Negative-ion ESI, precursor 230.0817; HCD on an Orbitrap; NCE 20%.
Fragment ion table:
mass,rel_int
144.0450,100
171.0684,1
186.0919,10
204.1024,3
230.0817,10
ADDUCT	[M-H]-
CANDIDATE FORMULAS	C13H13NO3 (-2.5 ppm), C8H13F4NO2 (+3.2 ppm), C6H10FN7O2 (+4.2 ppm); 7 CHNOPSFCl formulas within 5 ppm
FORMULA	C13H13NO3
RDBE	8
SMILES	CC(C)n1cc(C(=O)O)c2ccccc2c1=O
